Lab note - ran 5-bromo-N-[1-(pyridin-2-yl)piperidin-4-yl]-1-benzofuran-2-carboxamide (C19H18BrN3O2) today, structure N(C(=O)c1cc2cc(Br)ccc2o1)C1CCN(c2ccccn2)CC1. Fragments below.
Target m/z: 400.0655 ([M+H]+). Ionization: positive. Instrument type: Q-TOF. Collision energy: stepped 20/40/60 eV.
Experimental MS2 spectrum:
+++ (30-100%) | 107.061 [C6H7N2+],400.066 [C19H19BrN3O2+]
++ (5-30%) | 78.034 [C5H4N+],133.077 [C8H9N2+],161.108 [C10H13N2+]
+ (0-5%) | 146.084 [C9H10N2+],159.092 [C10H11N2+],222.939 [C9H4BrO2+]
Collision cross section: 193.5
